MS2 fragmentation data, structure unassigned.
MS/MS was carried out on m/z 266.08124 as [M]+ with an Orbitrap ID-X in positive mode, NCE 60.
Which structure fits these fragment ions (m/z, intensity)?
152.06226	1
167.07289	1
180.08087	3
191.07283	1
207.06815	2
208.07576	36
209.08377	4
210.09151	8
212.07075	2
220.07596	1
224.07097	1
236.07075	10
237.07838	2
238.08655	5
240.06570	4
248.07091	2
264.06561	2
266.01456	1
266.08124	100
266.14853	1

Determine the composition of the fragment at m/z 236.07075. C15H10NO2+
Which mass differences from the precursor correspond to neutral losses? C2H2 (acetylene) to 240.06570; CO (carbon monoxide) to 238.08655; CH2O (formaldehyde) to 236.07075
Candidate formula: C16H12NO3+
What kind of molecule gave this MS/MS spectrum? Organoheterocyclic compounds / Quinolines and derivatives
Anyone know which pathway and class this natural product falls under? Alkaloids; Tyrosine alkaloids; Protoberberine alkaloids
Functional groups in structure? phenol; benzene ring; pyridine
Write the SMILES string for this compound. Oc1cc2c3c(c1)c1cc4c(cc1c[n+]3CC2)OCO4
So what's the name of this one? Ungeremine
